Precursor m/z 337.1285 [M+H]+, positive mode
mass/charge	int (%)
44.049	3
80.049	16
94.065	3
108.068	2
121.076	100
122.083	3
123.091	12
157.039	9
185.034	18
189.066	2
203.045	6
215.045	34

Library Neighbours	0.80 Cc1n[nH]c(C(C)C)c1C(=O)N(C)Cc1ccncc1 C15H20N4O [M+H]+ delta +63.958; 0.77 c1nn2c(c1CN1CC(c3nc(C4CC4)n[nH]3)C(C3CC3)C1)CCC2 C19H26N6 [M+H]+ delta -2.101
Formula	C18H16N4O3
Fragments	215.045 C11H7N2O3+, 185.034 C10H5N2O2+, 121.076 C7H9N2+
Name	5-(1,3-dioxaindan-5-yl)-N-methyl-N-[(pyridin-4-yl)methyl]-1H-pyrazole-4-carboxamide
Smiles	c12ccc(-c3[nH]ncc3C(=O)N(C)Cc3ccncc3)cc1OCO2
Instrument	Orbitrap ID-X
Collision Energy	NCE 45%
